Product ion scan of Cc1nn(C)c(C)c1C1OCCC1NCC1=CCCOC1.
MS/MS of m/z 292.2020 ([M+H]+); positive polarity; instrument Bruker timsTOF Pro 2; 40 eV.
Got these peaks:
large	123.092 / 196.099 / 262.194
medium	79.054 / 91.054 / 97.065 / 98.060 / 106.065 / 109.076 / 110.097 / 111.093 / 132.082 / 139.087 / 141.105 / 149.108 / 152.108 / 161.108 / 179.120 / 181.135 / 182.119
Ion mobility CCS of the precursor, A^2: 190.9
